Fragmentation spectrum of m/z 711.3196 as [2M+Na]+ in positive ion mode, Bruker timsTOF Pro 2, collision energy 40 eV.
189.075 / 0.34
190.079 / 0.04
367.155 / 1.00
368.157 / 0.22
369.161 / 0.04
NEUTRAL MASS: 344.1649
FORMULA: C18H21FN4O2
FRAGMENTS: 367.155 C18H21FN4NaO2+
SMILES: n1(C2(c3ccc(F)cc3)CCOCC2)cc(CN2CCCC2=O)nn1
